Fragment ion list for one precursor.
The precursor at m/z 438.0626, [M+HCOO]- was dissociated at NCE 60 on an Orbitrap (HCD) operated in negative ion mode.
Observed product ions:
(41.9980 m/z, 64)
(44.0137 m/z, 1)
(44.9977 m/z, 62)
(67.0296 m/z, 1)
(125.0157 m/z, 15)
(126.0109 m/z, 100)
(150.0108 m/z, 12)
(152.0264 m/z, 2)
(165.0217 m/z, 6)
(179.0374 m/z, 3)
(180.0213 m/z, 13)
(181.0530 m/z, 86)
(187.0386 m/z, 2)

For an [M+HCOO]- ion, the uncharged species has mass 438.0626 - 44.9982 = 393.0644 Da.
Accurate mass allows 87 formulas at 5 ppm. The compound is C18H17Cl2N3O3 (-0.8 ppm, 11 rings plus double bonds).
Going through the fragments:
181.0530 C9H10ClN2-, loss of C10H8ClNO5
180.0213 C9H7ClNO-, loss of C10H11ClN2O4
179.0374 C9H8ClN2-, loss of C10H10ClNO5
126.0109 C6H5ClN-, loss of C13H13ClN2O5
125.0157 C7H6Cl-, loss of C12H12ClN3O5
44.9977 CHO2-, loss of C18H17Cl2N3O3
41.9980 CNO-, loss of C18H18Cl2N2O4; cyanate
Annotated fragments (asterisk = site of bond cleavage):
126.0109 *N(*)c1ccc(Cl)cc1
125.0157 *Cc1ccc(Cl)cc1
Structure: O=C(NCc1ccc(Cl)cc1)NCC1CN(c2ccc(Cl)cc2)C(=O)O1 (C18H17Cl2N3O3).
